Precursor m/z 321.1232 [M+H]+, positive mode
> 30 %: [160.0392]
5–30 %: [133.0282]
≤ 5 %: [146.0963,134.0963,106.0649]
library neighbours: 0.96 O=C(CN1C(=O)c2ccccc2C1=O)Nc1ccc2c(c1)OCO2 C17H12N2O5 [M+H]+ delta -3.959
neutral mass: 320.1161
formula: C19H16N2O3
groups: amide; imide; benzene ring
smiles: O=C1c2ccccc2C(=O)N1CC(=O)N1CCCc2ccccc21
instrument: Orbitrap ID-X
collision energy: NCE 60%
